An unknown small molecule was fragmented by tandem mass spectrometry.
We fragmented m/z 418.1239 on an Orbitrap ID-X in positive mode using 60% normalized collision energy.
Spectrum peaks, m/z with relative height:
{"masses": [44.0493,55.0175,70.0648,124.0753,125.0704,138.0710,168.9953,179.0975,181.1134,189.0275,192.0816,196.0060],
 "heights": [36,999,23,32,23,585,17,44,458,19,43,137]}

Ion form [M+H]+; neutral M computed as 418.1239 - 1.0073 = 417.1166.
Taking C20H20FN3O4S from the 96 candidates at 5 ppm (+1.8 ppm error, RDBE 12).
Explaining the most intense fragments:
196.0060 C8H6NO3S+, loss of C12H15FN2O
192.0816 C11H11FNO+, loss of C9H10N2O3S
181.1134 C10H14FN2+, loss of C10H7NO4S
179.0975 C10H12FN2+, loss of C10H9NO4S
138.0710 C8H9FN+, loss of C12H12N2O4S
55.0175 C3H3O+, loss of C17H18FN3O3S
44.0493 C2H6N+, loss of C18H15FN2O4S
Parts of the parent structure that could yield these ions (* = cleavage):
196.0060 *CN1C(=O)c2ccccc2S1(=O)=O
181.1134 *N1CCN(c2ccccc2F)CC1
179.0975 *N1CCN(c2ccccc2F)CC1
55.0175 *CCC(*)=O
Structure: O=C(CCN1C(=O)c2ccccc2S1(=O)=O)N1CCN(c2ccccc2F)CC1 (C20H20FN3O4S).
